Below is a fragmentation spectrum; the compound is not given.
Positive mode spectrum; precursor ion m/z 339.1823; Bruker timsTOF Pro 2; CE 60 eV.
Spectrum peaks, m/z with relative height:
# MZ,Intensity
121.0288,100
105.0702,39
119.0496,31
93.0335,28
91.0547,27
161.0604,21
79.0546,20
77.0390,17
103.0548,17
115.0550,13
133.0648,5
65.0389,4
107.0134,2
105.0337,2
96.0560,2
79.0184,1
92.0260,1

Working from [M+H]+: M = 339.1823 - 1.0073 = 338.1750 Da.
38 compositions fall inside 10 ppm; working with C19H22N4O2 (+2.2 ppm; RDBE 11).
Given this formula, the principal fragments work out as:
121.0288 C7H5O2+, loss of C12H18N4
119.0496 C8H7O+, loss of C11H16N4O
105.0702 C8H9+, loss of C11H14N4O2
93.0335 C6H5O+, loss of C13H18N4O
91.0547 C7H7+, loss of C12H16N4O2
Explained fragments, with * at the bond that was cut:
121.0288 *Oc1ccc(C(*)=O)cc1
93.0335 *Oc1ccc(*)cc1
The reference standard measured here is N-{1-[4-(prop-2-en-1-yloxy)benzoyl]piperidin-4-yl}pyridazin-3-amine, C19H22N4O2, n1cccc(NC2CCN(C(=O)c3ccc(OCC=C)cc3)CC2)n1.
